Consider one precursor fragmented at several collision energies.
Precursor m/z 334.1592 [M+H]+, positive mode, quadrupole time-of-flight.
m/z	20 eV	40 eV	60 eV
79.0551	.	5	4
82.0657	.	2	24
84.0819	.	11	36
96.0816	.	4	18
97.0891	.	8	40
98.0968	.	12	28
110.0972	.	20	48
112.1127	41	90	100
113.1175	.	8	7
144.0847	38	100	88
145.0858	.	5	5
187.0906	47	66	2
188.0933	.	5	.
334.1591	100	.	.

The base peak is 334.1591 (C17H24N3O2S+) when the collision energy is low and 112.1127 (C7H14N+) when it is high.
{"fragments": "144.0847 C7H14NS+, 112.1127 C7H14N+, 110.0972 C7H12N+, 98.0968 C6H12N+, 97.0891 C6H11N+, 96.0816 C6H10N+, 84.0819 C5H10N+, 82.0657 C5H8N+", "formula": "C17H23N3O2S", "smiles": "COc1ccc(Cc2nnc(SCC3CCCN(C)C3)o2)cc1"}
